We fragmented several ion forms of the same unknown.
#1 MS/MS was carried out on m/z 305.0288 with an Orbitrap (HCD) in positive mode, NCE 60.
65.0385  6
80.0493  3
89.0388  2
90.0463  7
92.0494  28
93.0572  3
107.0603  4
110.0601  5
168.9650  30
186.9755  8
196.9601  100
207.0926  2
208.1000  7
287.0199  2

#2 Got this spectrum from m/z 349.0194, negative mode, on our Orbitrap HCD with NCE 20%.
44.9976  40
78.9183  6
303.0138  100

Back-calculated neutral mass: 304.0215 from 305.0288 as [M+H]+; 304.0212 from 349.0194 as [M+HCOO]-.
Q: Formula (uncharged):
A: C14H13BrN2O
Q: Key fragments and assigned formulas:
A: from the [M+H]+ precursor, 208.1000 C14H12N2+, 196.9601 C8H6BrO+, 168.9650 C7H6Br+, 92.0494 C6H6N+, 90.0463 C7H6+
Q: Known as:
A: 3-bromo-4-methyl-N-(3-pyridinylmethyl)benzamide
Q: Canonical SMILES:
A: c1(CNC(=O)c2ccc(C)c(Br)c2)cccnc1
